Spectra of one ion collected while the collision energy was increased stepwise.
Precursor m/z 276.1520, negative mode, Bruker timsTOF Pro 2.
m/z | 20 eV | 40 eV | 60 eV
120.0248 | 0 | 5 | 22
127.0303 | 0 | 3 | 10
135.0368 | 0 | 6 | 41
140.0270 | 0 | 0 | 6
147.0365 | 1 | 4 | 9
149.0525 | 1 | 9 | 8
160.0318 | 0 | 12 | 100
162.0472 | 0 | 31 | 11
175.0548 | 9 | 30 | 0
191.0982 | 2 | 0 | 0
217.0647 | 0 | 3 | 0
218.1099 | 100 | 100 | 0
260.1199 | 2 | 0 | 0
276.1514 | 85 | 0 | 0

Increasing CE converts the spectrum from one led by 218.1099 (C12H13FN3-) to one led by 160.0318 (C8H3FN3-).
{"adduct": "[M-H]-", "fragments": "218.1099 C12H13FN3-, 162.0472 C8H5FN3-, 160.0318 C8H3FN3-, 127.0303 C8H3N2-", "formula": "C15H20FN3O", "smiles": "CC(C)C(Nc1ncnc2ccc(F)cc12)C(C)(C)O", "name": "(3S)-3-[(6-fluoroquinazolin-4-yl)amino]-2,4-dimethylpentan-2-ol"}
